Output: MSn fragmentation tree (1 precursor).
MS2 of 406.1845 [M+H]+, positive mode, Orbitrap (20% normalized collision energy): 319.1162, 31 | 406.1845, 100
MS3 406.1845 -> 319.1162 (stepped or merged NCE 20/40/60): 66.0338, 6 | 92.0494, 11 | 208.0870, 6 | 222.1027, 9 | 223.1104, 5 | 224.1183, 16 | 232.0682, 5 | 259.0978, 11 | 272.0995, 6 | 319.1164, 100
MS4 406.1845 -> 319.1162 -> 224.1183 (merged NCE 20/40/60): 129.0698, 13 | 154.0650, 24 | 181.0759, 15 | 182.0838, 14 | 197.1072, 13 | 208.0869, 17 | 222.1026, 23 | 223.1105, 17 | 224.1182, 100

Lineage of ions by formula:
C20H23F3N5O+ -(C4H9NO)-> C16H14F3N4+
1. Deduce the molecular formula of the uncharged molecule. C20H22F3N5O
2. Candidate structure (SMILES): Cc1cc(N2CCN(CCO)CC2)n2nc(C(F)(F)F)c(-c3ccccc3)c2n1
